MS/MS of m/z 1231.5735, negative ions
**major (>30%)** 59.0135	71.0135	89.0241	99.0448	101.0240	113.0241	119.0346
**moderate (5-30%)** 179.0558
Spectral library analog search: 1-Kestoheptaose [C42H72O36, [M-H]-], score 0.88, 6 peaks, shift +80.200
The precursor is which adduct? [M-H]-
Suggest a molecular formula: C59H92O27
Elemental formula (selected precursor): C59H91O27-
Product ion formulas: 113.0241 C5H5O3-; 89.0241 C3H5O3-; 71.0135 C3H3O2-
What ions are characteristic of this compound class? 113.0241 = hexuronic-acid or hexose ring fragment, 59.0135 = acetate or sugar cross-ring ion
What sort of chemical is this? Lipids and lipid-like molecules > Prenol lipids > Terpene glycosides
Canonical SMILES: C(=O)(O)C1OC(OC2CCC3(C)C(CCC4(C)C3CC=C3C5CC(C)(C)C(OC(=O)C(C)=CC)C(OC(C)=O)C5(CO)C(O)C(O)C34C)C2(C)C)C(OC2OC(CO)C(O)C(O)C2O)C(OC2OCC(O)C(OC3OCC(O)C(O)C3O)C2O)C1O
Which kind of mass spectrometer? Orbitrap ID-X
Collision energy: NCE 30
